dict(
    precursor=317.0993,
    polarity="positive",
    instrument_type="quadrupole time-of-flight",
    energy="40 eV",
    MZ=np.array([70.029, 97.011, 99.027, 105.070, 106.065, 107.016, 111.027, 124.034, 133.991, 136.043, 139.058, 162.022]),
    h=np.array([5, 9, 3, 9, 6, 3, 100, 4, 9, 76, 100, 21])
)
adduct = [M+H]+
formula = C13H20N2O3S2
fragments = 162.022 C5H8NO3S+; 139.058 C8H11S+; 136.043 C4H10NO2S+; 133.991 C3H4NO3S+; 124.034 C7H8S+; 111.027 C6H7S+; 97.011 C5H5S+; 70.029 C3H4NO+
smiles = Cc1ccc(CC(C)NC(=O)N2CCS(=O)(=O)CC2)s1
